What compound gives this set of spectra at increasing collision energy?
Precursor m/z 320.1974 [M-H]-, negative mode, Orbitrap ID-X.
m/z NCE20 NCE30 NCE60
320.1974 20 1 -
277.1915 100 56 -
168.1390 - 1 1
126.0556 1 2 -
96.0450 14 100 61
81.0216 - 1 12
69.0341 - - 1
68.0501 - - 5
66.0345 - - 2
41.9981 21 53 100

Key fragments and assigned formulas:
96.0450 C5H6NO-; 41.9981 CNO-
Top-ranked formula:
C17H27N3O3
Inferred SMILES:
CCn1cc(CNC(=O)CCCC2CCCCC2)c(=O)[nH]c1=O
Can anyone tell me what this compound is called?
4-cyclohexyl-N-[(1-ethyl-2,4-dioxo-1,2,3,4-tetrahydropyrimidin-5-yl)methyl]butanamide
